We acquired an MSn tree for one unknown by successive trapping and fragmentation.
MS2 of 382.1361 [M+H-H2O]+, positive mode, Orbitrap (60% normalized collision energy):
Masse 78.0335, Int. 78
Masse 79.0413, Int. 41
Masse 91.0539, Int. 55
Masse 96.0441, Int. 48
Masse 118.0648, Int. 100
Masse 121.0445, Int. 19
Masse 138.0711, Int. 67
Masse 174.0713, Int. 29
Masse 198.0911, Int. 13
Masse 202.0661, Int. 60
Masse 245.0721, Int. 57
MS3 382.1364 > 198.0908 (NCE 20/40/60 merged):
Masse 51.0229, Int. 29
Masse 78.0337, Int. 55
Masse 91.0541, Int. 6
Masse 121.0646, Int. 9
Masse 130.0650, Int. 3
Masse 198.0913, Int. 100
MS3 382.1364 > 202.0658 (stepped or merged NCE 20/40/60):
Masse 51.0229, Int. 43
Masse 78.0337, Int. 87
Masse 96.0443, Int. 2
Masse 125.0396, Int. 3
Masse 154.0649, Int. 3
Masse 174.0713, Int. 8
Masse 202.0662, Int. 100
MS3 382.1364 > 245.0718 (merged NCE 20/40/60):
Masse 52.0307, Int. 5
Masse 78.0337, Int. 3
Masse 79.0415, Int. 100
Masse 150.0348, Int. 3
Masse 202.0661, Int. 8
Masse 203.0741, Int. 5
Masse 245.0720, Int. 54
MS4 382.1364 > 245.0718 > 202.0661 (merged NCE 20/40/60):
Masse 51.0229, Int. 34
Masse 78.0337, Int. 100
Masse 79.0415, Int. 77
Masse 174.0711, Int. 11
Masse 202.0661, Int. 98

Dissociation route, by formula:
C21H18F2N3O2+ -(C9H9FN2O)-> C12H9FNO+
C21H18F2N3O2+ -(C8H8FN)-> C13H10FN2O2+ -(CHNO)-> C12H9FNO+
- Formula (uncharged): C21H19F2N3O3
- Annotation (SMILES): O=C(NCc1ccc(Oc2cccnc2)c(F)c1)NCC(O)c1ccc(F)cc1
